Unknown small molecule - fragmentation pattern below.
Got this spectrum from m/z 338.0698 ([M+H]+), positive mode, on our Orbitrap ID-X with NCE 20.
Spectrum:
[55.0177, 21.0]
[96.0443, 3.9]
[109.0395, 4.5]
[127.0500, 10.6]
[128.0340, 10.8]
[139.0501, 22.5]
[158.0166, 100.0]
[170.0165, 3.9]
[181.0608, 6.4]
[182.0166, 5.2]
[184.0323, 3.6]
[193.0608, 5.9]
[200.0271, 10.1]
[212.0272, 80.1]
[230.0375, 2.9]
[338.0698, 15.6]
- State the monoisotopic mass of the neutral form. 337.0629
- Which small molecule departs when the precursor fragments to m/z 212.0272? C5H6N2O2
- What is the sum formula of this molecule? C15H13ClFN3O3
- Index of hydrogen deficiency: 10
- Predicted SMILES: Cc1cc(C(=O)N2CC(C(=O)Nc3ccc(F)c(Cl)c3)C2)no1
